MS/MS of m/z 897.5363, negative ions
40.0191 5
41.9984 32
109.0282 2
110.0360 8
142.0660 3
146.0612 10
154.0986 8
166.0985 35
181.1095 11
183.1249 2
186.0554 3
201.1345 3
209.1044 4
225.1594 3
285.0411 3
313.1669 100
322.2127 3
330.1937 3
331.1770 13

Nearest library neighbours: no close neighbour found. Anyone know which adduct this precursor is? [M-H]-. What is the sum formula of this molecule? C48H70N10O7. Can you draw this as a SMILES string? CCC(C)C(NC(=O)C(N)CC(C)C)C(=O)N1CCCC1C(=O)N1CCCC1C(=O)NC(Cc1ccccc1)C(=O)NC(Cc1c[nH]c2ccccc12)C(=O)NC(CCCCN)C(N)=O. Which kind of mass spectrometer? Orbitrap ID-X, MSn scans merged into one pseudo-MS2. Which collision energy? merged NCE 20/40/45/60.
